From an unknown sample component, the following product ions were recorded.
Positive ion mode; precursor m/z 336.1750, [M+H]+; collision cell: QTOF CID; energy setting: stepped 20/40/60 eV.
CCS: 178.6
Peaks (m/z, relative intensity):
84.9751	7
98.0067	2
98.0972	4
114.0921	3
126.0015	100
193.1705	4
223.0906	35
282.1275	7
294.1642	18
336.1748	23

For [M+H]+ the neutral molecule weighs 336.1750 - 1.0073 = 335.1677.
Candidates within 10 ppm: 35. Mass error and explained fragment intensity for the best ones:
C12H20F3N7O -1.3 ppm, 91%
C15H19F2N7 +2.2 ppm, 95%
C17H25N3O2S +2.9 ppm, 100%
C14H23F2N3O4 +6.1 ppm, 96%
C10H22FN9OS +7.5 ppm, 100%
Coverage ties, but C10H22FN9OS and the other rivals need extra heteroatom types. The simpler C17H25N3O2S is right (+2.9 ppm; RDBE 7).
Formulas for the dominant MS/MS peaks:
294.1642 C15H24N3OS+, loss of ketene (C2H2O)
282.1275 C13H20N3O2S+, loss of C4H6
223.0906 C11H15N2OS+, loss of C6H11NO
193.1705 C12H21N2+, loss of C5H5NO2S
126.0015 C5H4NOS+, loss of C12H22N2O
98.0972 C6H12N+, loss of C11H14N2O2S
Explained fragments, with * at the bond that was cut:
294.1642 *N(C1CCC1)C1CCCN(C(=O)c2csnc2C)CC1
282.1275 *N(C(C)=O)C1CCCN(C(=O)c2csnc2C)CC1
223.0906 *C1CCCN(C(=O)c2csnc2C)CC1
126.0015 *C(=O)c1csnc1C
So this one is N-cyclobutyl-N-[1-(3-methyl-1,2-thiazole-4-carbonyl)azepan-4-yl]acetamide, C17H25N3O2S, with SMILES s1cc(C(=O)N2CCCC(N(C(C)=O)C3CCC3)CC2)c(C)n1.
The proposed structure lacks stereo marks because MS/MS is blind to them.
